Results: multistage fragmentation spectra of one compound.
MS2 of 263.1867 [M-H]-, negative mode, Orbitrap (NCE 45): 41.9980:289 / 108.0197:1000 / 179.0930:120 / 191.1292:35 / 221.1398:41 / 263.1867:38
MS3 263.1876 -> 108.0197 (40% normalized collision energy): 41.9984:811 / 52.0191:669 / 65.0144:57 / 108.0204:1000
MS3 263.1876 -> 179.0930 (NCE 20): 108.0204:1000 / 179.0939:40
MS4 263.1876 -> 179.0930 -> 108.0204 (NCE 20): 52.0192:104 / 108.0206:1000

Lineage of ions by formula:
C14H23N4O- -(C10H21N)-> C4H2N3O-
C14H23N4O- -(C6H12)-> C8H11N4O- -(C4H9N)-> C4H2N3O-
1. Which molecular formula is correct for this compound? C14H24N4O
2. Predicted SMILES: CC(C)CC(C)n1nccc1NC(=O)N1CC(C)C1
